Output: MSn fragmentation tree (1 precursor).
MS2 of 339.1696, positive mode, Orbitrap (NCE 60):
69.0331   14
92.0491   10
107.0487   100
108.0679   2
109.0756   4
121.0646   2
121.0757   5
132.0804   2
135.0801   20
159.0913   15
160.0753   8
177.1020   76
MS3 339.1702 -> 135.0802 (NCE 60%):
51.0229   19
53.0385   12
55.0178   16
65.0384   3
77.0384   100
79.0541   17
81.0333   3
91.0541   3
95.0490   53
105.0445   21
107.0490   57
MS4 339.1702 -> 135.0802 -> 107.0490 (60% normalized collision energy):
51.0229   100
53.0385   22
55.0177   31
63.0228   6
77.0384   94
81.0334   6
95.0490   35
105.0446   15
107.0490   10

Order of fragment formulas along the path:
C20H23N2O3+ -(C11H12N2O2)-> C9H11O+ -(C2H4)-> C7H7O+
adduct	[M+H]+
formula	C20H22N2O3
smiles	CCOc1ccc(CC(=O)Nc2cccc(N3CCCC3=O)c2)cc1
